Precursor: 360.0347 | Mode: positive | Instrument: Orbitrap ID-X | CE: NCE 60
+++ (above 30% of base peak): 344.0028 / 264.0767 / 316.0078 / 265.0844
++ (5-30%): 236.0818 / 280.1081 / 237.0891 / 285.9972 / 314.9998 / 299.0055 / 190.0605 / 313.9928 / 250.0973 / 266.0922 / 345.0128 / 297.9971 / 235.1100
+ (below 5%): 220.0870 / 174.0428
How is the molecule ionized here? [M+H]+. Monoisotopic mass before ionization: 359.0269. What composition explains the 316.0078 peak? C14H11BrN3O+. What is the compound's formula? C16H14BrN3O2. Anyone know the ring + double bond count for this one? 11. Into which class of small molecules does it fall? Benzodiazines. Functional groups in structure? methoxy, aniline nitrogen, benzene ring, pyrimidine, aryl bromide. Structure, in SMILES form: COc1cc2ncnc(Nc3cccc(Br)c3)c2cc1OC.
